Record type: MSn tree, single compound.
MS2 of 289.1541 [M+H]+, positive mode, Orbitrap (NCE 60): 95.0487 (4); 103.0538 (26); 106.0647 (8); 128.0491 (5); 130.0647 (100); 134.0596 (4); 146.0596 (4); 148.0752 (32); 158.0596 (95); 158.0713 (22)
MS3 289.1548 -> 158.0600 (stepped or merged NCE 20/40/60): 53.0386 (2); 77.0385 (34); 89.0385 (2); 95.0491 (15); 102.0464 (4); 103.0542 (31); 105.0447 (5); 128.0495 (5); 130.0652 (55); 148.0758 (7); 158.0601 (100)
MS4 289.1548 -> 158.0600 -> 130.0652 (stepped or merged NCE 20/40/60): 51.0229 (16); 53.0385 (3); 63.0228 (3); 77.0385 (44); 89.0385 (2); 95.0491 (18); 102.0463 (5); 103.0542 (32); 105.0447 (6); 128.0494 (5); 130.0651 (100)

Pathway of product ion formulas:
C16H21N2O3+ -(C6H13NO2)-> C10H8NO+ -(CO)-> C9H8N+
1. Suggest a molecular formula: C16H20N2O3
2. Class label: Organic acids and derivatives / Carboxylic acids and derivatives
3. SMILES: CC(C)CC(NC(=O)c1ccc2ccn(C)c2c1)C(=O)O
